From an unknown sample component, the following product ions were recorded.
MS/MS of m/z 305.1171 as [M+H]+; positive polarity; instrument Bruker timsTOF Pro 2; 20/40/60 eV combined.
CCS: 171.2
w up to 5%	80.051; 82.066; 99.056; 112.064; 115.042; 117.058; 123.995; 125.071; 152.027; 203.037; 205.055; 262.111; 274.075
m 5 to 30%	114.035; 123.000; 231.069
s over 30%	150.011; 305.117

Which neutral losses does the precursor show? CHNO (isocyanic acid) to 262.111
Which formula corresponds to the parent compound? C15H17ClN4O
Predicted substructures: tertiary amine, nitrile, urea, benzene ring, piperidine, aryl chloride
SMILES: CN1C(=O)NC2CN(Cc3ccc(Cl)cc3C#N)CCC21
